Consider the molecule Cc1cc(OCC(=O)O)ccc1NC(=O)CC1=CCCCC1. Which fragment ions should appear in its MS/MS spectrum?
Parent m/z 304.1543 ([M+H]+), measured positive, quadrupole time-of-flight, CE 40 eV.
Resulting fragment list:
79.054 22
81.070 31
93.058 176
95.086 25
108.081 45
121.053 147
122.061 166
134.061 26
180.067 999
CCS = 177.4
